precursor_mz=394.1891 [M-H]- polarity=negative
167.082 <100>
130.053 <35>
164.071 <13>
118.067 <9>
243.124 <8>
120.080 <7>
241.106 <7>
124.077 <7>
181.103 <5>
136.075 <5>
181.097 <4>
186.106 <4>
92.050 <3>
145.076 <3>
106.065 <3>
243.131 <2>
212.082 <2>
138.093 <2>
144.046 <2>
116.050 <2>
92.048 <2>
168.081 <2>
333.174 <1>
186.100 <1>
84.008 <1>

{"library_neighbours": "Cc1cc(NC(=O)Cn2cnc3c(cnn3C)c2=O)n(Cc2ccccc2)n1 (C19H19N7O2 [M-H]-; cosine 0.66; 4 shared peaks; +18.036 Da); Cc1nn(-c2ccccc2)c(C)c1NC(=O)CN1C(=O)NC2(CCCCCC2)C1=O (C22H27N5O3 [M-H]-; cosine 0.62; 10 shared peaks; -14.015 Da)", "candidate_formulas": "C21H25N5O3 (+1.6 ppm), C14H30N5O6P (+7.6 ppm), C18H35Cl2N3S (+8.9 ppm); 63 CHNOPSFCl formulas within 10 ppm", "formula": "C21H25N5O3", "fragments": "243.124 C13H15N4O-; 181.097 C9H13N2O2-; 167.082 C8H11N2O2-; 164.071 C9H10NO2-; 136.075 C8H10NO-; 124.077 C7H10NO-; 120.080 C8H10N-; 118.067 C8H8N-", "rdbe": "12", "name": "N-(3,5-dimethyl-1-phenyl-1H-pyrazol-4-yl)-2-{2,4-dioxo-1,3-diazaspiro[4.5]decan-3-yl}acetamide", "smiles": "c1cccc(-n2nc(C)c(NC(=O)CN3C(=O)NC4(CCCCC4)C3=O)c2C)c1", "instrument": "Bruker timsTOF Pro 2", "collision_energy": "60 eV", "ccs": "205.5"}
